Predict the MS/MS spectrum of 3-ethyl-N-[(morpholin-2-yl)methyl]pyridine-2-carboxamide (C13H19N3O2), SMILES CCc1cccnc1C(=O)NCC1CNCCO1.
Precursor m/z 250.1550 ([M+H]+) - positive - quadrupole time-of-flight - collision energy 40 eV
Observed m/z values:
- low (≤ 5 %): 77.0396 [C6H5+] 79.0553 80.0504 [C5H6N+] 82.0664 [C5H8N+] 120.0816 133.0765 [C8H9N2+] 134.0604 [C8H8NO+]
- mid (5–30 %): 78.0349 [C5H4N+] 100.0764 [C5H10NO+]
- high (> 30 %): 106.0658 [C7H8N+]
Ion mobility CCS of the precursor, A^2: 159.9
